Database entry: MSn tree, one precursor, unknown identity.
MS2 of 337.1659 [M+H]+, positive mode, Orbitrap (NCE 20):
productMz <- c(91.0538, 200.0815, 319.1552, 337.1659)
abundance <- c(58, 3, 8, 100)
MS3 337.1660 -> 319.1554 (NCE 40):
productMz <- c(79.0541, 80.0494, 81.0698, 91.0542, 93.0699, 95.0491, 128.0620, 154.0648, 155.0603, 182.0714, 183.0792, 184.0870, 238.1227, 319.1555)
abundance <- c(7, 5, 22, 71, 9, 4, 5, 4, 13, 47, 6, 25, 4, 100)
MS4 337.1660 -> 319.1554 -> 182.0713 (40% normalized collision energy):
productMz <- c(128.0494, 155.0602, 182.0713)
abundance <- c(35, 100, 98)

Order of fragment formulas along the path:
C19H21N4O2+ -(H2O)-> C19H19N4O+ -(C8H11NO)-> C11H8N3+
What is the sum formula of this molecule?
C19H20N4O2
Please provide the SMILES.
O=C(Nc1ccn(Cc2ccccc2)n1)c1noc2c1CCCCC2
